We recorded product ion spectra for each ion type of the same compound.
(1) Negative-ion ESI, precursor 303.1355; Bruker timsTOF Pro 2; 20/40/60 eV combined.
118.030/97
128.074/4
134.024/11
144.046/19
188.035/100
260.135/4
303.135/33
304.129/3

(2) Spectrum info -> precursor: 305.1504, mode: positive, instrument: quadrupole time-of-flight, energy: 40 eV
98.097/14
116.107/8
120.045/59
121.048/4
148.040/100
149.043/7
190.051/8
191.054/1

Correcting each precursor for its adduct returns 304.1428 from 303.1355 as [M-H]-, 304.1431 from 305.1504 as [M+H]+.
FORMULA	C16H20N2O4
FRAGMENTS	from the [M-H]- precursor, 188.035 C10H6NO3-, 144.046 C9H6NO-, 134.024 C7H4NO2-, 128.074 C6H10NO2-, 118.030 C7H4NO-
SMILES	CC1CN(C(=O)CC2Oc3ccccc3NC2=O)CCC1O
